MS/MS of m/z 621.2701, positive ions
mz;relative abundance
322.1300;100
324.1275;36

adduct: [2M+Na]+
formula: C14H22ClN3O2
instrument: Bruker timsTOF Pro 2
collision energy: stepped 20/40/60 eV
ccs: 253.8
